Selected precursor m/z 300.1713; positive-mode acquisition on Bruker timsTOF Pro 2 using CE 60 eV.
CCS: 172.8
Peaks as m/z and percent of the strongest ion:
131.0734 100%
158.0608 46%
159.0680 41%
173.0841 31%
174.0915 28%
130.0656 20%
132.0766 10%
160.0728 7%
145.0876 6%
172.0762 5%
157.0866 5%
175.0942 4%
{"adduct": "[M+H]+", "formula": "C17H21N3O2", "smiles": "COc1ccc2nc(C)cc(C(=O)N3CCNCC3C)c2c1"}
